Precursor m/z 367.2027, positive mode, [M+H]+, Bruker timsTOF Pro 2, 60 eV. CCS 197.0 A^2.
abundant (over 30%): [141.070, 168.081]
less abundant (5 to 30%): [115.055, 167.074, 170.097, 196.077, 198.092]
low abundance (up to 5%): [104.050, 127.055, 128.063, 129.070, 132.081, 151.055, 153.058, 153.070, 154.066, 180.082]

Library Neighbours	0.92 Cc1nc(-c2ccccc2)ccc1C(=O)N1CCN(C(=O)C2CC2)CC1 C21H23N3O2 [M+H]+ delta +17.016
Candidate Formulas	C13H28FN6O3P (+2.6 ppm), C22H26N2O3 (+3.0 ppm), C20H28F2N2S (+3.5 ppm), C17H26F4N2O2 (+6.5 ppm), C17H35ClN2S2 (+6.6 ppm); 49 CHNOPSFCl formulas within 10 ppm
Formula	C22H26N2O3
Smiles	Cc1nc(-c2ccccc2)ccc1C(=O)N1CC(C)OC2(CCOCC2)C1
